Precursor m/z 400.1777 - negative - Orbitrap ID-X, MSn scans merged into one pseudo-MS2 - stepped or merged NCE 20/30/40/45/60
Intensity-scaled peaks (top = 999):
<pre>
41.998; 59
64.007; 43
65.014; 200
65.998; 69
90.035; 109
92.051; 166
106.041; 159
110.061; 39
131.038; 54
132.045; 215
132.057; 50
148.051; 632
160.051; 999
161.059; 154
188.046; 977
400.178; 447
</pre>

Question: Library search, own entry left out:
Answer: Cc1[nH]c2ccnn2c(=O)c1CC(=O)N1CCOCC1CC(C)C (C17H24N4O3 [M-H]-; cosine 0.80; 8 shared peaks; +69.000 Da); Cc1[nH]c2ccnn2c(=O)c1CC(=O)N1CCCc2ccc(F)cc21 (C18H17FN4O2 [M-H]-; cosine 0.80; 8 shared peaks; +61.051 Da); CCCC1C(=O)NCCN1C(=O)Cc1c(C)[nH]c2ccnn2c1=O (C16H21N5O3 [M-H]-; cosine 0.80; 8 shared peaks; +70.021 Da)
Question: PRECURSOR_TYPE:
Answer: [M-H]-
Question: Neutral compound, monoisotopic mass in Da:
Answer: 401.1852
Question: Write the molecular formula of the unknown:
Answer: C23H23N5O2
Question: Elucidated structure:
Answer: Cc1nc2cc[nH]n2c(=O)c1CC(=O)N(Cc1ccccc1)C(C)c1ccccn1
